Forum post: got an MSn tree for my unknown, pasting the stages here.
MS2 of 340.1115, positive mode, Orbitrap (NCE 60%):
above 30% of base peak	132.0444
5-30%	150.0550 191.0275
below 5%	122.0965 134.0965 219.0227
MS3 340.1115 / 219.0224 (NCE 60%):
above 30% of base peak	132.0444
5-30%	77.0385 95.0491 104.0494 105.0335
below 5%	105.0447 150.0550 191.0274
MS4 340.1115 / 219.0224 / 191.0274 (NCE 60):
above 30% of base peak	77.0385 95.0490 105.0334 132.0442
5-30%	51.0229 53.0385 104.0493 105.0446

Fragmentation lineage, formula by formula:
C18H18N3O2S+, minus C8H11N gives C10H7N2O2S+, minus CO gives C9H7N2OS+
ADDUCT: [M+H]+
FORMULA: C18H17N3O2S
SMILES: Cc1cccc(C)c1NC(=O)CSc1nc(=O)c2ccccc2[nH]1
